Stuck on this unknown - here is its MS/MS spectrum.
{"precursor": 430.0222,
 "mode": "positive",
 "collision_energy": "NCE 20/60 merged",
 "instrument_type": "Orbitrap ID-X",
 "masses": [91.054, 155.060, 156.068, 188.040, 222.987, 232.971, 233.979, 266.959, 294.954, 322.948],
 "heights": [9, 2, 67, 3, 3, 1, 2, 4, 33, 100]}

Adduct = [M+H]+
Precursor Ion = C19H17BrN3O2S+
Diagnostic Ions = 91.054 = benzyl/tropylium
Formula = C19H16BrN3O2S
Groups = amide, thioether, benzene ring, aryl bromide
Smiles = O=C(CSc1nccn(-c2ccc(Br)cc2)c1=O)NCc1ccccc1
